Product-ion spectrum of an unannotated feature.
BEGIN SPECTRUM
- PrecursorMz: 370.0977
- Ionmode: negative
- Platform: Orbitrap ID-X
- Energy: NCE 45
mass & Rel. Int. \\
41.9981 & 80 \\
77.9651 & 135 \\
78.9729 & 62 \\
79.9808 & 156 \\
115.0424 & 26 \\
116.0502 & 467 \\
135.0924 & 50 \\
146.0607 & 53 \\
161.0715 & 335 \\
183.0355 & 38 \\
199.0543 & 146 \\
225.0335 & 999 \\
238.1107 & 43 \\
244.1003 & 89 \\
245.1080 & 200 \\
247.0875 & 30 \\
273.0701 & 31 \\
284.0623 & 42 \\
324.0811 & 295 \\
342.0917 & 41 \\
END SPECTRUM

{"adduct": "[M-H]-", "formula": "C17H17N5O3S", "smiles": "Cc1cc(S(N)(=O)=O)cc(NC(=O)c2cccc(-n3ccnn3)c2)c1C"}
